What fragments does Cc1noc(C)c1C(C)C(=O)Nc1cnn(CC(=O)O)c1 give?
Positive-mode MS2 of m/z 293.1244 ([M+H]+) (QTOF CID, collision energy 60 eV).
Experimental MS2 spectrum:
strong (>30%): 82.066 [C5H8N+]
medium (5-30%): 67.043 [C4H5N+] 80.051 [C5H6N+] 86.024 92.050 [C6H6N+] 96.056 [C4H6N3+] 110.061 [C6H8NO+] 124.077 [C7H10NO+] 140.047 [C5H6N3O2+]
weak (<5%): 65.040 93.058 [C6H7N+] 119.061 [C7H7N2+]
Collision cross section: 161.2
